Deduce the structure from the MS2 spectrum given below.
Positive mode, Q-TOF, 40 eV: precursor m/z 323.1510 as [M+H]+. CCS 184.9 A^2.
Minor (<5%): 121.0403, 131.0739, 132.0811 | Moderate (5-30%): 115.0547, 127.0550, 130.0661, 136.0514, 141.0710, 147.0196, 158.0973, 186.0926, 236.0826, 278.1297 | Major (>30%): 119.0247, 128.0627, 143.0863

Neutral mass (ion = [M+H]+): 323.1510 - 1.0073 = 322.1437 Da.
Even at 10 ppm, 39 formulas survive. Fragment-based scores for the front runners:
C15H19FN4O3 -1.2 ppm, 94%
C18H18N4O2 +2.3 ppm, 100%
C13H19ClN8 +5.0 ppm, 94%
Fragment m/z 278.1297 (C17H16N3O+) is derivable from C18H18N4O2 only; C13H19ClN8 lacks the atoms for it.
Fragment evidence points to C18H18N4O2; deviation +2.3 ppm, 12 rings plus double bonds.
Key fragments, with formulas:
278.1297 C17H16N3O+, loss of formamide (or NH3 + CO) (CH3NO)
186.0926 C12H12NO+, loss of C6H7N3O
158.0973 C11H12N+, loss of C7H7N3O2
147.0196 C7H3N2O2+, loss of C11H16N2
143.0863 C11H11+, loss of C7H8N4O2
136.0514 C6H6N3O+, loss of C12H13NO
128.0627 C10H8+, loss of C8H11N4O2
127.0550 C10H7+, loss of C8H12N4O2
119.0247 C6H3N2O+, loss of C12H16N2O
Annotated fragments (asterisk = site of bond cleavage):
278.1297 *c1ccc(NC(=O)N2Cc3ccccc3C3(CC3)C2)cn1
186.0926 *C(=O)N1Cc2ccccc2C2(CC2)C1
158.0973 *N1Cc2ccccc2C2(CC2)C1
147.0196 *C(=O)Nc1ccc(C(*)=O)nc1
Which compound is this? N-(6-carbamoylpyridin-3-yl)-2',3'-dihydro-1'H-spiro[cyclopropane-1,4'-isoquinoline]-2'-carboxamide, C18H18N4O2, SMILES NC(=O)c1ccc(NC(=O)N2Cc3ccccc3C3(CC3)C2)cn1.
